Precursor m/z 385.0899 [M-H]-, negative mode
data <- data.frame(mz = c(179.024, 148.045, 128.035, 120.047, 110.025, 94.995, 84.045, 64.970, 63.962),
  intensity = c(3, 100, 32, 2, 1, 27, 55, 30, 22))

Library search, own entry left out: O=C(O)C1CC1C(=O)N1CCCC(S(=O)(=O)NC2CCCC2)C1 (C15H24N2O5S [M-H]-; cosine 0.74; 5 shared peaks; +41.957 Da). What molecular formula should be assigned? C16H22N2O5S2. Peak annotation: 148.045 C5H10NO2S-, 128.035 C5H6NO3-, 84.045 C4H6NO-. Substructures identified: carboxylic acid; amide; sulfonamide; piperidine; thiophene. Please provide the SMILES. O=C(O)C1CC1C(=O)NCCc1ccc(S(=O)(=O)N2CCCCC2)s1. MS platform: Bruker timsTOF Pro 2. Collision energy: 60 eV. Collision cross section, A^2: 179.8.
